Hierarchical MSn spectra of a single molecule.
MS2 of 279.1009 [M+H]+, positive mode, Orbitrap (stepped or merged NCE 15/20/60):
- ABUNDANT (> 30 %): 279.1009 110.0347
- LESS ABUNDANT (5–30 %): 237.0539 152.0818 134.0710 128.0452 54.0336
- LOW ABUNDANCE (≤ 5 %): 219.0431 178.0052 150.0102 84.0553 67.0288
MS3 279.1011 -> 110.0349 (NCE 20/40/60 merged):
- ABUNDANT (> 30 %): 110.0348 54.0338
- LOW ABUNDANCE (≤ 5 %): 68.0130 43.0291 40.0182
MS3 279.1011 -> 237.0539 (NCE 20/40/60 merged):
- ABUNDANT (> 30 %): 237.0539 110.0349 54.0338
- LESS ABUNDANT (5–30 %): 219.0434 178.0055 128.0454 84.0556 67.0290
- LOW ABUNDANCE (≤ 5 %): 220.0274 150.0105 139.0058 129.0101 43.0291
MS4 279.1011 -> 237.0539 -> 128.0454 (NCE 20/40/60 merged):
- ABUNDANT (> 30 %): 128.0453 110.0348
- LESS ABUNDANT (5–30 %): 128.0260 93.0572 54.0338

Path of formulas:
C13H16ClN4O+ -(C9H12ClN)-> C4H4N3O+
C13H16ClN4O+ -(C3H6)-> C10H10ClN4O+
Formula: C13H15ClN4O
Smiles: c1nn(C(C)C)c(N)c1C(=O)Nc1ccc(Cl)cc1
